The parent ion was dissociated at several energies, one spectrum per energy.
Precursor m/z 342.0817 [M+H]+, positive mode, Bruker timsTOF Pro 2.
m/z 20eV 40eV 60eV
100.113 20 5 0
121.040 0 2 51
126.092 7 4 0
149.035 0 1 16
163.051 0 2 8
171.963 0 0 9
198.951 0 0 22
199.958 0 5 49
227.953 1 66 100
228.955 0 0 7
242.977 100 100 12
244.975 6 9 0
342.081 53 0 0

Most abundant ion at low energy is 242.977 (C8H8BrN2O2+); at high energy it is 227.953 (C7H5BrN2O2+).
FRAGMENTS: 242.977 C8H8BrN2O2+; 227.953 C7H5BrN2O2+; 199.958 C6H5BrN2O+; 198.951 C6H4BrN2O+; 100.113 C6H14N+
FORMULA: C14H20BrN3O2
NAME: N-(5-bromo-6-methoxy-4-methylpyridin-3-yl)-2-ethylpyrrolidine-1-carboxamide
SMILES: CCC1CCCN1C(=O)Nc1cnc(OC)c(Br)c1C
